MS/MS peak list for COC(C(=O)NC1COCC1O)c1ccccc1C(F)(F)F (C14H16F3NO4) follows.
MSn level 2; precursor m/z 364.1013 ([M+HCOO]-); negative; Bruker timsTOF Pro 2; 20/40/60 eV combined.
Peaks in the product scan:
318.096   100 "C14H15F3NO4-"
128.036   39 "C5H6NO3-"
174.030   15 "C8H5F3O-"
189.053   10 "C9H8F3O-"
